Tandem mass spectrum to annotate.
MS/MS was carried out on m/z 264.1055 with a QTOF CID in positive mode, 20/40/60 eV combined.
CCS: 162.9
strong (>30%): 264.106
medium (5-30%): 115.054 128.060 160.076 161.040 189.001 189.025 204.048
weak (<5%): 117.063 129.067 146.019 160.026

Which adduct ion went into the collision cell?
[M+H]+
Chemical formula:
C14H17NO2S
What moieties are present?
alcohol; methoxy; benzene ring
Deduced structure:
COc1nsc(CO)c1-c1cccc(C(C)C)c1
Title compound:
{3-methoxy-4-[3-(propan-2-yl)phenyl]-1,2-thiazol-5-yl}methanol
